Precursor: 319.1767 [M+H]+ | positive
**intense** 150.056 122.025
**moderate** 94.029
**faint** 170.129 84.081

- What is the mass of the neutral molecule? 318.1692
- Candidate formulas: C16H22N4O3 (+0.7 ppm), C16H22F4N2 (-7.8 ppm), C14H21F3N4O (+8.4 ppm); 24 CHNOPSFCl formulas within 10 ppm
- Which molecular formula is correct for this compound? C16H22N4O3
- Which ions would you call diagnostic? 84.081 = tetrahydropyridinium (piperidine type)
- What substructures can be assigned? amide; urea; pyridine; piperidine
- SMILES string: CCOc1ccc(C(=O)N2CCC(N3CCNC3=O)CC2)cn1
- Name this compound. 1-[1-(6-ethoxypyridine-3-carbonyl)piperidin-4-yl]imidazolidin-2-one
- MS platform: Bruker timsTOF Pro 2
- Which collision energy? 40 eV
- CCS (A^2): 177.3
